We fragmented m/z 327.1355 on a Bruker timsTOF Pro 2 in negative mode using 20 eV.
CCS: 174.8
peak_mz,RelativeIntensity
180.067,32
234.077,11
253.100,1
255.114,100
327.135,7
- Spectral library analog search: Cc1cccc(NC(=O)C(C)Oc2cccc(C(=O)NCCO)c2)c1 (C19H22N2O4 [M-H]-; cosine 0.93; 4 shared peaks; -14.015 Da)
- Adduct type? [M-H]-
- Give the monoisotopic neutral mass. 328.1423
- what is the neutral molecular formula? C18H20N2O4
- Deduce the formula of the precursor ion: C18H19N2O4-
- Fragment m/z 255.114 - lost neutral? C3H4O2
- What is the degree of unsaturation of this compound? 10
- Functional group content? amide, alcohol, benzene ring
- Any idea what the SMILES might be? CC(Oc1cccc(C(=O)NCCO)c1)C(=O)Nc1ccccc1
